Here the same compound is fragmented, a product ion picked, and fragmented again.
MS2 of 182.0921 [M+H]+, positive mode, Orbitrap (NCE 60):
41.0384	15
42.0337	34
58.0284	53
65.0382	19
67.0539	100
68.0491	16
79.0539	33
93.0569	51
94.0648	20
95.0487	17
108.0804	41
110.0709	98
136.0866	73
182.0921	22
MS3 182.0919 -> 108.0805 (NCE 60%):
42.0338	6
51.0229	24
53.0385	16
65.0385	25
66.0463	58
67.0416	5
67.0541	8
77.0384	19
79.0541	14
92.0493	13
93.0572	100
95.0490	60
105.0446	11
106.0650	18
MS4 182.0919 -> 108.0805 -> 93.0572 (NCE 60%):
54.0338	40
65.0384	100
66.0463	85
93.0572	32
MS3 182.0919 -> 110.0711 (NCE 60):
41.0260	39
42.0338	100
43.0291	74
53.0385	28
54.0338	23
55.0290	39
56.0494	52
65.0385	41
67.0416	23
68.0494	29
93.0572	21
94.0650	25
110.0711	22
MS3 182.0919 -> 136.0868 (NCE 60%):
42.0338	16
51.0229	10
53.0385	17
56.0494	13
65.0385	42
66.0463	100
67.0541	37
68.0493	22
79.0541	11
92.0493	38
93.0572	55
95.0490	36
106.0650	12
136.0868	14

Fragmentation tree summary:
C8H12N3O2+ -(C3H4O2)-> C5H8N3+
C8H12N3O2+ -(CH2O2)-> C7H10N3+
1. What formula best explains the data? C8H11N3O2
2. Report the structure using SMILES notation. Cn1nnc2c1CC(C(=O)O)CC2
